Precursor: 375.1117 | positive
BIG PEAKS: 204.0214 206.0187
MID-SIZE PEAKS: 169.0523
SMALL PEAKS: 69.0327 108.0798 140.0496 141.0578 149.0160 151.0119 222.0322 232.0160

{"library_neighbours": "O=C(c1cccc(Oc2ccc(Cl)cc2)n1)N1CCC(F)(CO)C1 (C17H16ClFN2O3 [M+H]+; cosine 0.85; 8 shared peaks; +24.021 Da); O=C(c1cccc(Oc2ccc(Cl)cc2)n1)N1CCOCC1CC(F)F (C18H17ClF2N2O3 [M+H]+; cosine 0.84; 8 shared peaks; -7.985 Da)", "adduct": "[M+H]+", "formula": "C19H19ClN2O4", "rdbe": "11", "name": "rac-4-(2-chlorophenoxy)-N-cyclopropyl-N-[(3R,4S)-4-hydroxyoxolan-3-yl]pyridine-2-carboxamide", "smiles": "O=C(c1cc(Oc2ccccc2Cl)ccn1)N(C1CC1)C1COCC1O", "instrument": "Bruker timsTOF Pro 2", "collision_energy": "40 eV", "ccs": "185.2"}
